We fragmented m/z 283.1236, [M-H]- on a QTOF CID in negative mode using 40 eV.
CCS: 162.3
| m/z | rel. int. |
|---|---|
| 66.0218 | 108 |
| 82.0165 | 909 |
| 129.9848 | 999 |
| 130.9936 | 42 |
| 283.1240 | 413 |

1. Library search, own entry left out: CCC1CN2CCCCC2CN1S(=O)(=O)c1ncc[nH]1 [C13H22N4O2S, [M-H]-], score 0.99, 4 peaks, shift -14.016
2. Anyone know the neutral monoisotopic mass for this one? 284.1307
3. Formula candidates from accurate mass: C12H20N4O2S (+0.6 ppm), C12H17F5N2 (-1.1 ppm), C14H18F2N2O2 (-9.7 ppm); 25 CHNOPSFCl formulas within 10 ppm
4. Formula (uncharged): C12H20N4O2S
5. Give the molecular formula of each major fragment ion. 130.9936 C3H3N2O2S-, 129.9848 C3H2N2O2S-, 66.0218 C3H2N2-
6. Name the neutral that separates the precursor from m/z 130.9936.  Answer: C9H16N2
7. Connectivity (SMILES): CCC1CN2CCCC2CN1S(=O)(=O)c1ncc[nH]1
